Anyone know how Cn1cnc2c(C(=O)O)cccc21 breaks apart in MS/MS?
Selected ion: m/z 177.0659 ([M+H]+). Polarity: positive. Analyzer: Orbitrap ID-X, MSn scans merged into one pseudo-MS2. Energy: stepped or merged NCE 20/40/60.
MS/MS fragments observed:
62.015 <14> 63.023 <12> 90.034 <23> 104.049 <27> 116.037 <38>(C7H4N2+) 131.060 <48>(C8H7N2+) 177.066 <100>(C9H9N2O2+)
